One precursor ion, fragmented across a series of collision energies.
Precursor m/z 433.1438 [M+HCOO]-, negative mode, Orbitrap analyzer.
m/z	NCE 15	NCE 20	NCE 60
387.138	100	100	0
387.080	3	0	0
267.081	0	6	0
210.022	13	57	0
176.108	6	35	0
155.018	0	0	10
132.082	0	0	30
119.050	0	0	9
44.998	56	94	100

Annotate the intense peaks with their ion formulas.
387.138 C20H23N2O4S-; 210.022 C9H8NO3S-; 176.108 C11H14NO-; 155.018 C7H7O2S-; 132.082 C9H10N-
So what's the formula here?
C20H24N2O4S
Structure, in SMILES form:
CC1CN(C(=O)NCc2ccc(S(C)(=O)=O)cc2)CC(c2ccccc2)O1
